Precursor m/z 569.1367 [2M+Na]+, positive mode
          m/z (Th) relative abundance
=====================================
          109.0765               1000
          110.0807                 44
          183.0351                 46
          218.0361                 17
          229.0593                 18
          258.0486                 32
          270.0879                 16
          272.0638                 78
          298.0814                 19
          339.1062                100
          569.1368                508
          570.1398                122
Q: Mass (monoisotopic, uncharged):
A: 273.0725
Q: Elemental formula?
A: C11H10F3N3O2
Q: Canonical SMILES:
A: CC(N)c1nc(-c2ccccc2OC(F)(F)F)no1
Q: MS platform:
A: Bruker timsTOF Pro 2
Q: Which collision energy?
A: 20/40/60 eV combined
Q: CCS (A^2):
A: 212.2
